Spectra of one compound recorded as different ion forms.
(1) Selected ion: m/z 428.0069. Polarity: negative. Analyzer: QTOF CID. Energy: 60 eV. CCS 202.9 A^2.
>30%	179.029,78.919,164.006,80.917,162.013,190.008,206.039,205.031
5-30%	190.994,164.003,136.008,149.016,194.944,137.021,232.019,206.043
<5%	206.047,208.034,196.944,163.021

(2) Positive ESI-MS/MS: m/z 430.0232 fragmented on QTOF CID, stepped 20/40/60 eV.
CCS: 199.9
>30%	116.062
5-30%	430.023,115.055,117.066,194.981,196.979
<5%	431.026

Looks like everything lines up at 429.0142 from 428.0069 as [M-H]-, 429.0159 from 430.0232 as [M+H]+ neutral.
Formula	C19H16BrN3O2S
Fragments	from the [M-H]- precursor, 194.944 C8H4BrO-; 162.013 C7H4N3S-; 149.016 C7H5N2S-; 78.919 Br-
Smiles	CC(=O)Nc1ccc2nc(NC(=O)C3(c4ccc(Br)cc4)CC3)sc2c1
